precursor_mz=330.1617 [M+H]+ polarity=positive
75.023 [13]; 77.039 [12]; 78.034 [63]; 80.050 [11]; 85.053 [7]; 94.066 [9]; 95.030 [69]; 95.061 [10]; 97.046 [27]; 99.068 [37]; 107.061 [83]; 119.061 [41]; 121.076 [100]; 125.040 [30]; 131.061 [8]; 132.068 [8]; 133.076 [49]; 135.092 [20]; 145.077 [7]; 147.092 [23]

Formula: C18H20FN3O2
Diagnostic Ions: 77.039 = phenyl
Groups: amide, benzene ring, pyridine, aryl fluoride
Smiles: O=C(COc1cccc(F)c1)N1CCCN(c2ccccn2)CC1
Instrument: Bruker timsTOF Pro 2
Collision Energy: 60 eV
Ccs: 166.7
